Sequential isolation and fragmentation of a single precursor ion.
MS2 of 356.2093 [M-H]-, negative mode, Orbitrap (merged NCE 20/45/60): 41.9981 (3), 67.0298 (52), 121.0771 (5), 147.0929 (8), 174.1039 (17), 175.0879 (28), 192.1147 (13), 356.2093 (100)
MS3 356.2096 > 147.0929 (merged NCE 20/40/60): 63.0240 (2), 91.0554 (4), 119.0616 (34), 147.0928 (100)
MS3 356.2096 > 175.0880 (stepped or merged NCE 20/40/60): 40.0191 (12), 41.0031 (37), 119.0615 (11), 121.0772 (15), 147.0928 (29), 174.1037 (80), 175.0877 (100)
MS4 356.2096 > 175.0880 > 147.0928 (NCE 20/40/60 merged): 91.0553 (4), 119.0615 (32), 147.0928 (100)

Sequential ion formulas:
C19H26N5O2- -(C10H15N3O2)-> C9H11N2-
C19H26N5O2- -(C9H15N3O)-> C10H11N2O- -(CO)-> C9H11N2-
{"formula": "C19H27N5O2", "smiles": "O=C(CCc1n[nH]c2c1CCCC2)NC1CC(Cn2cccn2)CC1O"}
